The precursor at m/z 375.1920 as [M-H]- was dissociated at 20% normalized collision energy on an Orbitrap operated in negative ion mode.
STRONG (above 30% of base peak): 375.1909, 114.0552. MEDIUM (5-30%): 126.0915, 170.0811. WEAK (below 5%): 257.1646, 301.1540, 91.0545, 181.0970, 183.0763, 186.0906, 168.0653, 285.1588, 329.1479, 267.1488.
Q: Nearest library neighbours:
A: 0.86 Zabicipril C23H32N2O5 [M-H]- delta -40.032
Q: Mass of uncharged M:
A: 376.1998
Q: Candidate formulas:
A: C20H28N2O5 (-1.5 ppm), C15H28F4N2O4 (+2.0 ppm), C12H30ClFN6O4 (-2.2 ppm), C11H30F2N8S2 (-2.7 ppm), C11H27F3N8OS (+3.2 ppm); 28 CHNOPSFCl formulas within 5 ppm
Q: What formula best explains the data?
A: C20H28N2O5
Q: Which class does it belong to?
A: Carboxylic acids and derivatives / Amino acids, peptides, and analogues
Q: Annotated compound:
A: enalapril
Q: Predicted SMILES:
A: C1CCN(C(=O)C(C)NC(CCc2ccccc2)C(=O)OCC)C1C(=O)O
